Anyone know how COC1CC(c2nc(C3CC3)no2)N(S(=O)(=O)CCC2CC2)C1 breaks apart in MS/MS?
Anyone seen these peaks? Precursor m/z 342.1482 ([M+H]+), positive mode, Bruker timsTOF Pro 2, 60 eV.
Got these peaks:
(68.051, 100) (C4H6N+), (69.071, 8) (C5H9+), (80.050, 27) (C5H6N+), (84.044, 4) (C4H6NO+), (98.060, 5) (C5H8NO+), (100.077, 40) (C5H10NO+), (106.066, 5), (108.080, 4)
